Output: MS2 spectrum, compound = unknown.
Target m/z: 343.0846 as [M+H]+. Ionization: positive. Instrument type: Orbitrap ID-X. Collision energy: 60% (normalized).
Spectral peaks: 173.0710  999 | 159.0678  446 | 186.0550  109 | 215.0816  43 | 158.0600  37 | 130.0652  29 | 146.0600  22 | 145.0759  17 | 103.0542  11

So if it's [M+H]+, the molecule itself is 343.0846 - 1.0073 = 342.0773 Da.
Of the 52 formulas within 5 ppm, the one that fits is C18H15ClN2O3 (+0.6 ppm, RDBE 12).
Which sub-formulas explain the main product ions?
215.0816 C12H11N2O2+, loss of C6H5ClO
186.0550 C11H8NO2+, loss of C7H8ClNO
173.0710 C10H9N2O+, loss of C8H7ClO2
158.0600 C10H8NO+, loss of C8H8ClNO2
Substructure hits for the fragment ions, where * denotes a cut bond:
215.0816 *CC(=O)NCc1cncc(-c2ccco2)c1
173.0710 *NCc1cncc(-c2ccco2)c1
158.0600 *Cc1cncc(-c2ccco2)c1
Our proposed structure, O=C(COc1ccc(Cl)cc1)NCc1cncc(-c2ccco2)c1, matches the formula C18H15ClN2O3.
